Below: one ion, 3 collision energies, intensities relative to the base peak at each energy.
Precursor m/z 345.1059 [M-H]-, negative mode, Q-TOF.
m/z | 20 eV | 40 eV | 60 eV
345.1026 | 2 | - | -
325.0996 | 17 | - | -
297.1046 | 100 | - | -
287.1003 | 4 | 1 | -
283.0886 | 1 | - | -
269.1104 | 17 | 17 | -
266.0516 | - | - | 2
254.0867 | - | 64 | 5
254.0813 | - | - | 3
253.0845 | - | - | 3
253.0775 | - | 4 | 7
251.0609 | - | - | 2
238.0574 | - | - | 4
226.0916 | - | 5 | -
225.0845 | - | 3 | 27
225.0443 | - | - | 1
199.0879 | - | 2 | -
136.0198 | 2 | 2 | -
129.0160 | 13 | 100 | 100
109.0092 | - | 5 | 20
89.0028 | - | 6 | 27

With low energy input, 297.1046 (C17H14FN2O2-) is the prominent product ion; with high energy input, 129.0160 (C6H3F2O-) is.
1. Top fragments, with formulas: 325.0996 C18H14FN2O3-; 297.1046 C17H14FN2O2-; 129.0160 C6H3F2O-; 109.0092 C6H2FO-; 89.0028 C6HO-
2. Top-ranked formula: C18H16F2N2O3
3. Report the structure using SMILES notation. Fc1ccc(OCC(=O)Nc2ccc3c(c2)CCC(=O)N3C)c(F)c1
4. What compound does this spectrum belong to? 2-(2,4-difluorophenoxy)-N-(1-methyl-2-oxo-1,2,3,4-tetrahydroquinolin-6-yl)acetamide
